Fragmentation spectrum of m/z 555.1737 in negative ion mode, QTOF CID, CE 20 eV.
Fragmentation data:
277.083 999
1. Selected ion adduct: [2M-H]-
2. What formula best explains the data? C13H14N2O5
3. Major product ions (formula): 277.083 C13H13N2O5-
